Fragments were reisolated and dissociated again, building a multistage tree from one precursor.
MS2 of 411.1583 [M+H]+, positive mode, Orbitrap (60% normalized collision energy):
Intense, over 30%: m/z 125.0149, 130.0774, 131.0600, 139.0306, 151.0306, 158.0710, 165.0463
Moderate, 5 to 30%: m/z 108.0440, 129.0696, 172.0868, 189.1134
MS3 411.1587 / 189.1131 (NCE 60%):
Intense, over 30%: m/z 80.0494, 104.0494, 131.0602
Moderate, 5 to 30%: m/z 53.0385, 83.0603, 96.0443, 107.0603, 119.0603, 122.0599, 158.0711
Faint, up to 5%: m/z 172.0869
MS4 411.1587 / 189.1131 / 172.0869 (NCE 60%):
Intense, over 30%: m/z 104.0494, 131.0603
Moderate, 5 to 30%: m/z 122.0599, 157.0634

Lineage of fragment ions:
C22H24ClN4O2+, minus C12H11ClO2 gives C10H13N4+, minus H3N gives C10H10N3+
Best-fit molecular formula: C22H23ClN4O2. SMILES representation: c1cnc(C)n1-c1ncccc1CNC(=O)C1(c2ccccc2Cl)CCOCC1.
